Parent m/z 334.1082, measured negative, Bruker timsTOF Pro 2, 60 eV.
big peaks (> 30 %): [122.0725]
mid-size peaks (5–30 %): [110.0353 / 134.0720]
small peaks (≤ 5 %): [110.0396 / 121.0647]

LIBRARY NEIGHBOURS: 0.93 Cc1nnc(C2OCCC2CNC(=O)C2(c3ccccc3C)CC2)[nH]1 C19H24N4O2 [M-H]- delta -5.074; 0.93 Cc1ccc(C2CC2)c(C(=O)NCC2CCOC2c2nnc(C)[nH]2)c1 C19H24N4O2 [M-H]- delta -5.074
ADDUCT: [M-H]-
NEUTRAL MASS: 335.1149
FORMULA: C15H18ClN5O2
PRECURSOR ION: C15H17ClN5O2-
FRAGMENTS: 134.0720 C7H8N3-, 122.0725 C6H8N3-, 110.0353 C4H4N3O-
SMILES: Cc1nnc(C2OCCC2CNC(=O)c2cncc(Cl)c2C)[nH]1
NAME: 5-chloro-4-methyl-N-{[(2S,3S)-2-(5-methyl-4H-1,2,4-triazol-3-yl)oxolan-3-yl]methyl}pyridine-3-carboxamide
